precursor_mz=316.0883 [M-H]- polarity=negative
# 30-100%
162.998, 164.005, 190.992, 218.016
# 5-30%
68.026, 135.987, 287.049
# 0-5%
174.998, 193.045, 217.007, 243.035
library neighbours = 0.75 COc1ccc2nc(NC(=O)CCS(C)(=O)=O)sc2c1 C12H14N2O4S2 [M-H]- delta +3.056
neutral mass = 317.0946
candidate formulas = C10H18ClF2N3O4 (+0.6 ppm), C14H15N5O2S (+2.9 ppm), C13H17ClFN3O3 (+4.2 ppm); 58 CHNOPSFCl formulas within 10 ppm
formula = C14H15N5O2S
fragments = 287.049 C12H9N5O2S-, 193.045 C9H9N2OS-, 190.992 C8H3N2O2S-, 162.998 C7H3N2OS-, 68.026 C2H2N3-
rdbe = 10
name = N-(6-ethoxy-1,3-benzothiazol-2-yl)-3-(1H-1,2,4-triazol-1-yl)propanamide
smiles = CCOc1ccc2nc(NC(=O)CCn3cncn3)sc2c1
instrument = Bruker timsTOF Pro 2
collision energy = 40 eV
ccs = 178.7
